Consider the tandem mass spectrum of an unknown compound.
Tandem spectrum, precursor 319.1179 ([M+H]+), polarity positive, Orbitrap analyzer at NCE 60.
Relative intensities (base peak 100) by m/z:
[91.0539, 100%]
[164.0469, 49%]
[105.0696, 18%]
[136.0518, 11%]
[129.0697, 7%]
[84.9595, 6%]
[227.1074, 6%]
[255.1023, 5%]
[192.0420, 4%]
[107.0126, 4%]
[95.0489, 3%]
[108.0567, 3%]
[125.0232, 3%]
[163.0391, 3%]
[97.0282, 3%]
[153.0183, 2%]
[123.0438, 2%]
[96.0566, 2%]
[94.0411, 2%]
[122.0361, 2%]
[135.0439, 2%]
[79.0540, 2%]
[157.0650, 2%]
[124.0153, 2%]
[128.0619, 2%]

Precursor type [M+H]+; M(neutral) = 319.1179 - 1.0073 = 318.1106 Da.
Accurate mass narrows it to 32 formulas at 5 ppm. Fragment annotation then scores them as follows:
C17H18O6 +0.9 ppm, 97%
C10H18N6O4S -1.3 ppm, 97%
C15H20F2O3S +1.6 ppm, 97%
C14H19FO7 -2.7 ppm, 90%
C11H19N4O5P +4.1 ppm, 95%
Coverage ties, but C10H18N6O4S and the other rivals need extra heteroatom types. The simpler C17H18O6 is right (+0.9 ppm; RDBE 9).
Peak-by-peak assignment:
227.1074 C15H15O2+, loss of C2H4O4
164.0469 C9H8O3+, loss of C8H11O3
136.0518 C8H8O2+, loss of C9H11O4
105.0696 C8H9+, loss of C9H10O6
91.0539 C7H7+, loss of C10H12O6; benzyl/tropylium
The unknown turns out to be Agarotetrol; its formula is C17H18O6 and its SMILES is O=c1cc(CCc2ccccc2)oc2c1C(O)C(O)C(O)C2O.
